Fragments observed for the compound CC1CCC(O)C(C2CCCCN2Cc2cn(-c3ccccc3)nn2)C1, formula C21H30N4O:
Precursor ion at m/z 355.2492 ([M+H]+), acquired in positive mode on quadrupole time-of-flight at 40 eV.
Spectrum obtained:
m/z	RelativeIntensity	label
77.040	60	C6H5+
84.082	55	C5H10N+
95.087	36	C7H11+
98.097	714	C6H12N+
103.056	112
128.051	44
130.066	999
132.082	46
159.093	30
180.176	292	C12H22N+
192.175	54	C13H22N+
198.186	82	C12H24NO+
210.186	734	C13H24NO+
327.244	51
